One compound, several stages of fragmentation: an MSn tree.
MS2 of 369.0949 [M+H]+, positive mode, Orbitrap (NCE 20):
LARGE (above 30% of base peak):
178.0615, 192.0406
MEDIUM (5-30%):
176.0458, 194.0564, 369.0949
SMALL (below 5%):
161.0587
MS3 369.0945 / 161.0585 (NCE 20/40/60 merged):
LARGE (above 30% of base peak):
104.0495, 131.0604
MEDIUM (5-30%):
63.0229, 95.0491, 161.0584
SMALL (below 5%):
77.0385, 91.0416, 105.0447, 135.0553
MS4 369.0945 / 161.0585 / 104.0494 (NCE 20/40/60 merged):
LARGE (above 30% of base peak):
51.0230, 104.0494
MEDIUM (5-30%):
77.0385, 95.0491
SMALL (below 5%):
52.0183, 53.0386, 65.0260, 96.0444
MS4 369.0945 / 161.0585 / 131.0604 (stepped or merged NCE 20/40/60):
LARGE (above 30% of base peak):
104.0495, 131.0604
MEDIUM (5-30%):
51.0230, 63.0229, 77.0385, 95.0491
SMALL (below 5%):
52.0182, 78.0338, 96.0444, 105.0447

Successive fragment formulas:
C16H13N6O5+, minus C8H6N3O4 gives C8H7N3O+, minus NO gives C8H7N2+
Top-ranked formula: C16H12N6O5. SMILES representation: c1cc2nc(COCc3nc4ccc([N+](=O)[O-])cc4[nH]3)[nH]c2cc1[N+](=O)[O-].
